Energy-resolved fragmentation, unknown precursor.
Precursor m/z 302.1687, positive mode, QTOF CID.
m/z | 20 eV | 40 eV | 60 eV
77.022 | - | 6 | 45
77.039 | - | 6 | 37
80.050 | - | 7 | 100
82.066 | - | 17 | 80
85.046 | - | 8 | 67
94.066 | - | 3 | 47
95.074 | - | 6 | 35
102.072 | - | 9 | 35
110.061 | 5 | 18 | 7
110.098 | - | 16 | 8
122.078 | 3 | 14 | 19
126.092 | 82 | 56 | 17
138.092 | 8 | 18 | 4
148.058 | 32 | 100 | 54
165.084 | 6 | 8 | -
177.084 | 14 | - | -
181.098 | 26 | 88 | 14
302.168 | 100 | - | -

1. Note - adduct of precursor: [M+H]+
2. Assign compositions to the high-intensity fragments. 181.098 C9H13N2O2+; 177.084 C7H11F2N2O+; 148.058 C6H8F2NO+; 126.092 C7H12NO+; 122.078 C5H10F2N+; 110.098 C7H12N+; 102.072 C5H9FN+; 95.074 C6H9N+
3. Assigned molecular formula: C14H21F2N3O2
4. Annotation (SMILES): CCc1noc(CC)c1CNC(=O)N1CCCC1C(F)F
